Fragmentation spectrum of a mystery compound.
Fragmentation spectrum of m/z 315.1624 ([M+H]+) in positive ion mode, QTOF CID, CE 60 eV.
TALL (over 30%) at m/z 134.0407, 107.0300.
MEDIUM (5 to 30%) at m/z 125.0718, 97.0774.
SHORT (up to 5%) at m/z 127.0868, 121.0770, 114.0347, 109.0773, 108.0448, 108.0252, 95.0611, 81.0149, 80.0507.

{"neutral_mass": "314.1543", "precursor_ion": "C17H20FN4O+", "fragments": "134.0407 C8H5FN+; 125.0718 C6H9N2O+; 107.0300 C7H4F+; 97.0774 C5H9N2+", "formula": "C17H19FN4O", "rdbe": "10", "groups": "secondary amine; nitrile; benzene ring; pyrazole; aryl fluoride", "smiles": "c1(C2OCCC2NCc2cccc(C#N)c2F)cn(C)nc1C"}
